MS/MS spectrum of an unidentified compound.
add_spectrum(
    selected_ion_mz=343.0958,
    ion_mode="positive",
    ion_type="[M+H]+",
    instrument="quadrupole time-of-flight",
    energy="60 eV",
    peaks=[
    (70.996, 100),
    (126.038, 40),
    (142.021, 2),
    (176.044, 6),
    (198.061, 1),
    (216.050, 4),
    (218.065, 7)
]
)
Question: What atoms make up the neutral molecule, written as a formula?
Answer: C13H13F3N6S
Question: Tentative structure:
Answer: n12ncnc1nc(C(F)(F)F)cc2N(C)Cc1csc(CC)n1
Question: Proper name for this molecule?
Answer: N-[(2-ethyl-1,3-thiazol-4-yl)methyl]-N-methyl-5-(trifluoromethyl)-[1,2,4]triazolo[1,5-a]pyrimidin-7-amine
